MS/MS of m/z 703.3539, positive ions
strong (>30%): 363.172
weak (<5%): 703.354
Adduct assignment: [2M+Na]+. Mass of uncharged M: 340.1821. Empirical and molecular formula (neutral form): C17H28N2O3S. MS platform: Bruker timsTOF Pro 2. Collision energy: 20 eV. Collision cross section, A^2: 263.8.
